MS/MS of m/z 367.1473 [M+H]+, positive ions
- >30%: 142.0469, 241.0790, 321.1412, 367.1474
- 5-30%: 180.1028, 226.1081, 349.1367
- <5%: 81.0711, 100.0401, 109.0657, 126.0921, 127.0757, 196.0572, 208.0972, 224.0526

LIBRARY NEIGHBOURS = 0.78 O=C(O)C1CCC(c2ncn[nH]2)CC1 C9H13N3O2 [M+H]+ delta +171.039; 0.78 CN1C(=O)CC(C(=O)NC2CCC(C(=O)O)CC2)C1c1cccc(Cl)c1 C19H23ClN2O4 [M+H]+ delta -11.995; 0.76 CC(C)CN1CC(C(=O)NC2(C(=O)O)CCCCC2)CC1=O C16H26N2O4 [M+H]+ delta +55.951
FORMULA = C18H20F2N2O4
NEUTRAL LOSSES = H2O (water) to 349.1367, CH2O2 (formic acid (or H2O + CO)) to 321.1412
GROUPS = carboxylic acid, amide, lactam, benzene ring, aryl fluoride
SMILES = O=C(O)C1CCC(NC(=O)C2CC(=O)N(c3ccc(F)cc3F)C2)CC1
INSTRUMENT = Bruker timsTOF Pro 2
COLLISION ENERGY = 20 eV
CCS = 193.1
